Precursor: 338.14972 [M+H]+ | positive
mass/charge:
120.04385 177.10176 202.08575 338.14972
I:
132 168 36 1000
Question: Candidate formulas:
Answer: C19H19N3O3 (-0.6 ppm), C10H21FN7O3P (-0.9 ppm), C15H23F3NO2P (+1.8 ppm); 24 CHNOPSFCl formulas within 5 ppm
Question: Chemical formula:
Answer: C19H19N3O3
Question: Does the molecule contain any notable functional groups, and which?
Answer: amide, benzene ring, pyridine
Question: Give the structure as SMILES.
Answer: Cc1ccc(C(=O)NCCCNc2cc(=O)oc3ccccc23)cn1
Question: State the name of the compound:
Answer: 6-methyl-N-{3-[(2-oxo-2H-chromen-4-yl)amino]propyl}nicotinamide
Question: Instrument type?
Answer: Orbitrap ID-X
Question: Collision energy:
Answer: NCE 20
